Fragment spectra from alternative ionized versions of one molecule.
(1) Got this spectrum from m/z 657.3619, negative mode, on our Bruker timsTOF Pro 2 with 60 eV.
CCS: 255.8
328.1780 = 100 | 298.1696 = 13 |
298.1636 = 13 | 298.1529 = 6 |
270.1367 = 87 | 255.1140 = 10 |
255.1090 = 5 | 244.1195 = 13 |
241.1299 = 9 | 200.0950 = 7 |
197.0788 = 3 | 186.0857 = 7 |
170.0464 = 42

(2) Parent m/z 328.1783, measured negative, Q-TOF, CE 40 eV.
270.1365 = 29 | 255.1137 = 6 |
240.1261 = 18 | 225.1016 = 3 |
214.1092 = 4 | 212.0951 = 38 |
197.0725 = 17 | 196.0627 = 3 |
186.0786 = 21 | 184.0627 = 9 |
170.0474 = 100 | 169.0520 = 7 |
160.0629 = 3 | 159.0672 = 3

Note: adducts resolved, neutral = 329.1846 from 657.3619 as [2M-H]-, 329.1856 from 328.1783 as [M-H]-.
Molecular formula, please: C17H23N5O2. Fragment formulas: from the [M-H]- precursor, 270.1365 C14H16N5O-; 240.1261 C13H14N5-; 212.0951 C11H10N5-; 186.0786 C9H8N5-; 170.0474 C8H4N5-. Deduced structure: OCC1CC(Nc2nc3cccnc3nc2NC2CC(CO)C2)C1. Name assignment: {3-[(3-{[3-(hydroxymethyl)cyclobutyl]amino}pyrido[2,3-b]pyrazin-2-yl)amino]cyclobutyl}methanol.
